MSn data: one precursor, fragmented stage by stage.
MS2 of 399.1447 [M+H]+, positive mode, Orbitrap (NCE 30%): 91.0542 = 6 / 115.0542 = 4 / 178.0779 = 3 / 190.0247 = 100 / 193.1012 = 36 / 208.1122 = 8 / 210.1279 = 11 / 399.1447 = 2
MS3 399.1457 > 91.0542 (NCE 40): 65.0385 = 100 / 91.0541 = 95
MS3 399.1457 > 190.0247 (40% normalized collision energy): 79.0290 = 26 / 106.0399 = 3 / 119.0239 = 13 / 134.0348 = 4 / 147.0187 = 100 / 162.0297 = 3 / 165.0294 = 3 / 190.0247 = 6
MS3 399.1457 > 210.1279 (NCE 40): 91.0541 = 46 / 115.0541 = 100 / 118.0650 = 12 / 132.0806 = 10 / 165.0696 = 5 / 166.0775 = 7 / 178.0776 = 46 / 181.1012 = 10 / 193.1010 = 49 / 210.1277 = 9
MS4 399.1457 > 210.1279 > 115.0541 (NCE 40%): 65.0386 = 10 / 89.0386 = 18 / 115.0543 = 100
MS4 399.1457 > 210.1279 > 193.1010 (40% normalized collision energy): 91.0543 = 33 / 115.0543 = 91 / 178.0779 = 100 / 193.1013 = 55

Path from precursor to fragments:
C23H19N4O3+ -(C16H12N4O3)-> C7H7+
C23H19N4O3+ -(C15H15N)-> C8H4N3O3+
C23H19N4O3+ -(C8H3N3O3)-> C15H16N+ -(C6H9N)-> C9H7+
C23H19N4O3+ -(C8H3N3O3)-> C15H16N+ -(H3N)-> C15H13+
- What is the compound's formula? C23H18N4O3
- Which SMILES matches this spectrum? O=C(c1cnc2[nH]c(=O)[nH]c(=O)c2c1)N1Cc2ccccc2C(c2ccccc2)C1
